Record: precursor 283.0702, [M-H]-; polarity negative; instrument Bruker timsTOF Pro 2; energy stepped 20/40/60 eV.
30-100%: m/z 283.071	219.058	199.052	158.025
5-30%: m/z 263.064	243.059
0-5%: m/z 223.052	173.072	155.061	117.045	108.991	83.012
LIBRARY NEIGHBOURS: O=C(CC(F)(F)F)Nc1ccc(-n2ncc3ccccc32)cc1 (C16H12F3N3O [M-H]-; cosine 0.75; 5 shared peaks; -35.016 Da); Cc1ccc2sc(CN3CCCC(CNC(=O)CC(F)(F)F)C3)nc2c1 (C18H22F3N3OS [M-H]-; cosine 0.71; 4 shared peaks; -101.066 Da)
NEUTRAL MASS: 284.0773
FORMULA: C13H11F3N2O2
FRAGMENTS: 263.064 C13H9F2N2O2-; 243.059 C13H8FN2O2-; 199.052 C11H7N2O2-
SMILES: Cc1coc(-c2cccc(NC(=O)CC(F)(F)F)c2)n1
NAME: 3,3,3-trifluoro-N-[3-(4-methyl-1,3-oxazol-2-yl)phenyl]propanamide
